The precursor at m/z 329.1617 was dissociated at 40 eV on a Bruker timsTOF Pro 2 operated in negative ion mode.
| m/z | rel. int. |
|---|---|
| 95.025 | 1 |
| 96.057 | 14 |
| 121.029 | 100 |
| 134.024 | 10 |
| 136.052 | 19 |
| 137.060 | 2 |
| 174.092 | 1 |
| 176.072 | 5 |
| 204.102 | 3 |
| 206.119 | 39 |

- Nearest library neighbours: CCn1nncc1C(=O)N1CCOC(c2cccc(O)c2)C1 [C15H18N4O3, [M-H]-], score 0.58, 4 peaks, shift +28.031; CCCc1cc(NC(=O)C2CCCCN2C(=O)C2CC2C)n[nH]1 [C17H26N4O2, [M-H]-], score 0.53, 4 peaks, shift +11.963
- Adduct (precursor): [M-H]-
- What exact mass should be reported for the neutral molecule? 330.1692
- Based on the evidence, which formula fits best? C17H22N4O3
- Report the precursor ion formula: C17H21N4O3-
- For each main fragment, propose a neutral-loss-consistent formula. 206.119 C12H16NO2-, 176.072 C10H10NO2-, 136.052 C6H6N3O-, 121.029 C7H5O2-, 96.057 C4H6N3-
- Neutral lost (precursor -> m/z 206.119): C5H5N3O
- Predicted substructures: methoxy, urea, benzene ring, pyrazole
- Proposed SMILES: COc1ccc2c(c1)OC(C)(C)CN(C(=O)Nc1cnn(C)c1)C2
- What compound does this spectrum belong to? 8-methoxy-2,2-dimethyl-N-(1-methyl-1H-pyrazol-4-yl)-2,3,4,5-tetrahydro-1,4-benzoxazepine-4-carboxamide
